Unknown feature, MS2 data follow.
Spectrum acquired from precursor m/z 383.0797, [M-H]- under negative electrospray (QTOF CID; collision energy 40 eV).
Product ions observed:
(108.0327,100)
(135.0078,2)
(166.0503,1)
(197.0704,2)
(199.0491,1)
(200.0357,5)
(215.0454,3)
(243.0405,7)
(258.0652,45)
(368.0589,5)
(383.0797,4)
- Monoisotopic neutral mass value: 384.0877
- Assign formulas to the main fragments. 368.0589 C19H13ClN2O4-, 258.0652 C13H10N2O4-, 243.0405 C12H7N2O4-, 108.0327 C5H4N2O-
- Predicted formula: C20H17ClN2O4
- Translate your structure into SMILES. COc1ccc(C(=O)Nc2ccc(=O)n(Cc3ccccc3Cl)c2)c(O)c1
